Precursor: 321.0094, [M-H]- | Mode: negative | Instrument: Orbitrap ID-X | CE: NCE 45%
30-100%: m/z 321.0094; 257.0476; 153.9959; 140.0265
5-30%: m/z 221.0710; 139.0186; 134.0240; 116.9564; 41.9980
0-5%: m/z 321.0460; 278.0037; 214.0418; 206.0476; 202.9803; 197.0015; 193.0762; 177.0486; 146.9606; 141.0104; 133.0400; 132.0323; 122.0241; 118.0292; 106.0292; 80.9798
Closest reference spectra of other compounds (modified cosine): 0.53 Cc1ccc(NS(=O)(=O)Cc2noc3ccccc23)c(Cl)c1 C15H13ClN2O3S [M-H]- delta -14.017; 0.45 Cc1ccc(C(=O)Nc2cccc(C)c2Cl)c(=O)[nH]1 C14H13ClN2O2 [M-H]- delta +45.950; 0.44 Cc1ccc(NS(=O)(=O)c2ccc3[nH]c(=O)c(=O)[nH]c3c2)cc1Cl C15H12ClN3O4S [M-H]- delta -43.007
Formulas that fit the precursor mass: C12H7FN4O4S (-1.6 ppm), C10H10O12 (-1.7 ppm), C12H13ClFO5P (-2.0 ppm), C14H11ClN2O3S (-3.8 ppm), C7H10F4N4O2S2 (-4.5 ppm); 50 CHNOPSFCl formulas within 5 ppm
What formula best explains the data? C14H11ClN2O3S
Neutral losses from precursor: O2S (sulfur dioxide) to 257.0476
Class-specific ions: 41.9980 = cyanate
Output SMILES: Cc1ccc(N2C(=O)Nc3ccccc3S2(=O)=O)cc1Cl
Give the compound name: 2-(3-chloro-4-methylphenyl)-3,4-dihydro-2H-1lambda6,2,4-benzothiadiazine-1,1,3-trione
